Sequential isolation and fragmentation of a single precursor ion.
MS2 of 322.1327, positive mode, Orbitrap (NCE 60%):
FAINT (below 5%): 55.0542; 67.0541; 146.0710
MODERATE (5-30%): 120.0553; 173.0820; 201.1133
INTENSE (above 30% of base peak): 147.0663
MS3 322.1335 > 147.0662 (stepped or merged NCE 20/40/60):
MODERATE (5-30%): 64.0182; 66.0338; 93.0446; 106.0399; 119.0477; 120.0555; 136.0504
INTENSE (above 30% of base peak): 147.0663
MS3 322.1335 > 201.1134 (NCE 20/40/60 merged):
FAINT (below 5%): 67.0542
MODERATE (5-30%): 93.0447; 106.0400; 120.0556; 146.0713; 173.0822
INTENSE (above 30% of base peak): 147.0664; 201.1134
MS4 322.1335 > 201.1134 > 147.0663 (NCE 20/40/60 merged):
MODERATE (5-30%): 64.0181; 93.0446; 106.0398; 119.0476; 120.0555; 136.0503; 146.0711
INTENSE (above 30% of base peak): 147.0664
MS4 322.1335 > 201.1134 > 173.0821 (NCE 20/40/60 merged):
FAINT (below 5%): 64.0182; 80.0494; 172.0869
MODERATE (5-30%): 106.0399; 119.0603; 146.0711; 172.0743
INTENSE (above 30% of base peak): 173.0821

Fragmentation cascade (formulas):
C14H20N5O2S+ -(C7H13NO2S)-> C7H7N4+
C14H20N5O2S+ -(C3H7NO2S)-> C11H13N4+ -(C4H6)-> C7H7N4+
C14H20N5O2S+ -(C3H7NO2S)-> C11H13N4+ -(C2H4)-> C9H9N4+
Precursor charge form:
[M+H]+
Formula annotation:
C14H19N5O2S
Structure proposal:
O=S(=O)(NC1CCN(c2nccn3nccc23)CC1)C1CC1
